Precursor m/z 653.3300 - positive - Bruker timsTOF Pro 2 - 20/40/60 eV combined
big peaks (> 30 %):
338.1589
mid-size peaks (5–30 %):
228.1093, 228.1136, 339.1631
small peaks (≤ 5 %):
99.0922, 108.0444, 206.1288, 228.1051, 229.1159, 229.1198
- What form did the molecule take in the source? [2M+Na]+
- Which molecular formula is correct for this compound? C16H21N5O2
- Enter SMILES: Cc1cc[nH]c1C(=O)N1CCN(C)C(c2nc(C3CC3)no2)C1
- Structure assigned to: 2-(3-cyclopropyl-1,2,4-oxadiazol-5-yl)-1-methyl-4-(3-methyl-1H-pyrrole-2-carbonyl)piperazine
